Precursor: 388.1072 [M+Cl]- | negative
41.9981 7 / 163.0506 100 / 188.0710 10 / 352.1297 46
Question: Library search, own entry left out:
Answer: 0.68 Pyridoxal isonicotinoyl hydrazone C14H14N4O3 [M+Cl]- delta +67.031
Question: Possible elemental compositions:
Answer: C19H19N3O4 (+0.7 ppm), C17H21F2N3OS (+1.3 ppm), C16H20FN3O5 (-2.5 ppm), C17H24NO5P (-4.0 ppm), C11H24Cl2F3N5 (+4.9 ppm); 33 CHNOPSFCl formulas within 5 ppm
Question: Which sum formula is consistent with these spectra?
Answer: C19H19N3O4
Question: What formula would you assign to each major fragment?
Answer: 352.1297 C19H18N3O4-; 188.0710 C11H10NO2-; 163.0506 C8H7N2O2-; 41.9981 CNO-
Question: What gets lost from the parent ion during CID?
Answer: ClH (hydrogen chloride) to 352.1297
Question: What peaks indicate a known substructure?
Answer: 41.9981 = cyanate
Question: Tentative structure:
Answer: COc1cccc(N2CC(NC(=O)c3cccc(C(N)=O)c3)CC2=O)c1
Question: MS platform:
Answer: Orbitrap ID-X
Question: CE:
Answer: 30% (normalized)
